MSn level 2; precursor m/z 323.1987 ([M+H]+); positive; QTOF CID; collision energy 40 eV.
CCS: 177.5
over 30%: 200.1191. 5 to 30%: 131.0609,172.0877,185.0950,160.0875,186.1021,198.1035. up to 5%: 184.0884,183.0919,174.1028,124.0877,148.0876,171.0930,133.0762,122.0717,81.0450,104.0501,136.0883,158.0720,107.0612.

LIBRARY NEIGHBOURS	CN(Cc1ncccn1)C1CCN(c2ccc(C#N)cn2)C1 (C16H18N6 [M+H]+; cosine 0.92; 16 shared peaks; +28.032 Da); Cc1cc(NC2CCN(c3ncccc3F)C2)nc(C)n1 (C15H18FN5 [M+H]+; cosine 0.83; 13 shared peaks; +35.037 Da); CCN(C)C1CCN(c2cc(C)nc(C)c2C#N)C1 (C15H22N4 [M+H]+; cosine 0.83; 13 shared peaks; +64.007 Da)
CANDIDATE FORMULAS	C18H22N6 (+2.6 ppm), C17H27ClN4 (-3.1 ppm), C14H30N2O4S (-3.7 ppm), C22H26O2 (-5.8 ppm); 25 CHNOPSFCl formulas within 10 ppm
FORMULA	C18H22N6
FRAGMENTS	200.1191 C12H14N3+; 198.1035 C12H12N3+; 186.1021 C11H12N3+; 185.0950 C11H11N3+; 184.0884 C11H10N3+; 172.0877 C10H10N3+; 160.0875 C9H10N3+; 131.0609 C8H7N2+
RDBE	11
NAME	2,6-dimethyl-4-(3-{methyl[(pyrimidin-2-yl)methyl]amino}pyrrolidin-1-yl)pyridine-3-carbonitrile
SMILES	Cc1cc(N2CCC(N(C)Cc3ncccn3)C2)c(C#N)c(C)n1
